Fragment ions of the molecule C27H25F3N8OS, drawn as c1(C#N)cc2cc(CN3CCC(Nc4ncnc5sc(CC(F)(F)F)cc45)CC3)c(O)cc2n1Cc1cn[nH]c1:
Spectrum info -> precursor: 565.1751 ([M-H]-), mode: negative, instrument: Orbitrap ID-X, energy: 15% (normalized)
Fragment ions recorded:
{"data": {"565.1754": 32,"545.1678": 75,"525.1606": 57,"485.1358": 100,"465.1296": 39,"445.1231": 38}}
